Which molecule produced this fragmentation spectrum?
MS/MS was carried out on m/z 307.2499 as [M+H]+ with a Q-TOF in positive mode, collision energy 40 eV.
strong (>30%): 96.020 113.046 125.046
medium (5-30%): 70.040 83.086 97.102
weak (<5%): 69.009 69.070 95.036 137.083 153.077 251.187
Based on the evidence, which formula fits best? C17H30N4O
SMILES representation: CCCC1(CCC)CCCN1C(=O)c1ncn(C(C)(C)C)n1
